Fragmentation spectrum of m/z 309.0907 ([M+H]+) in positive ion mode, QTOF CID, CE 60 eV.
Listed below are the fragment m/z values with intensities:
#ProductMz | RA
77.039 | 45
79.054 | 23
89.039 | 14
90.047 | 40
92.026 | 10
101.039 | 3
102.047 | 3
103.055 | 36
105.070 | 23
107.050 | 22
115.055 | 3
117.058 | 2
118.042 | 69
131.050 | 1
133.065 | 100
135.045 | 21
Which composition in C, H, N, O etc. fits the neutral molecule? C14H16N2O4S
Structural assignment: COc1cccc(-c2cnc(CN3CCCS3(=O)=O)o2)c1
